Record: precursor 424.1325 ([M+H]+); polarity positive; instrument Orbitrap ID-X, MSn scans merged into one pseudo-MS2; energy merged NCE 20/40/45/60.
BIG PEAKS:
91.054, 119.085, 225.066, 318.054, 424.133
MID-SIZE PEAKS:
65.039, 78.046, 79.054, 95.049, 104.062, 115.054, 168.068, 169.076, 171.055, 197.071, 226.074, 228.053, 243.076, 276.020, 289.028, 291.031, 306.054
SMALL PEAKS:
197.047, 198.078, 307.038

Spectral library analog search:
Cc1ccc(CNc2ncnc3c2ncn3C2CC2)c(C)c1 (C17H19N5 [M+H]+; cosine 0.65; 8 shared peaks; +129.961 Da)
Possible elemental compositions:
C22H21N3O4S (-0.1 ppm), C14H20ClF6N5O (-2.0 ppm), C16H27Cl2N5O2S (-2.4 ppm); 101 CHNOPSFCl formulas within 5 ppm
Elemental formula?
C22H21N3O4S
Which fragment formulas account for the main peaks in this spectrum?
318.054 C14H12N3O4S+; 289.028 C13H9N2O4S+; 225.066 C13H9N2O2+; 197.071 C12H9N2O+; 169.076 C11H9N2+; 119.085 C9H11+; 91.054 C7H7+; 65.039 C5H5+
Inferred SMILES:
Cc1ccc(CNS(=O)(=O)c2ccc3c(c2)C(=O)N(C)c2ncccc2O3)cc1C
